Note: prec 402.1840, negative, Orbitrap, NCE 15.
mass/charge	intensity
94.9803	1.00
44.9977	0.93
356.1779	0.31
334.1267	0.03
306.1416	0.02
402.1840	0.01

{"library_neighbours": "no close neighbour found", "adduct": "[M+HCOO]-", "neutral_mass": "357.1853", "formula": "C20H24FN3O2", "fragments": "356.1779 C20H23FN3O2-", "neutral_losses": "CH2O2 (formic acid from the adduct) to 356.1779", "smiles": "CC1(N)CCCCC1C(=O)NCc1ccc(Oc2cccnc2)c(F)c1"}
